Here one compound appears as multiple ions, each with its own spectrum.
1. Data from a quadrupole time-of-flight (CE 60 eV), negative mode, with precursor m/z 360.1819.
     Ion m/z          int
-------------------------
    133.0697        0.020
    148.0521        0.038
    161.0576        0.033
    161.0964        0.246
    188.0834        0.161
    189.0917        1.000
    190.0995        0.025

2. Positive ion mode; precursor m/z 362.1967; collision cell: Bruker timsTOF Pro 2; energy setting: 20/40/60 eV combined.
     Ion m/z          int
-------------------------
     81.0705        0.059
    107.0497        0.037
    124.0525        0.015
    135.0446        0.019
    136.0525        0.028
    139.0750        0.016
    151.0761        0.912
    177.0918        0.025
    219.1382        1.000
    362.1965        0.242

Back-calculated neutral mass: 361.1892 from 360.1819 as [M-H]-, 361.1894 from 362.1967 as [M+H]+.
1. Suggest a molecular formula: C20H27NO5
2. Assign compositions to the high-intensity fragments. from the [M-H]- precursor, 189.0917 C12H13O2-, 188.0834 C12H12O2-, 161.0964 C11H13O-, 148.0521 C9H8O2-
3. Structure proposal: C1(C(=O)N2CCC(C(=O)O)C2)(c2ccc(OC)c(OC)c2)CCCCC1
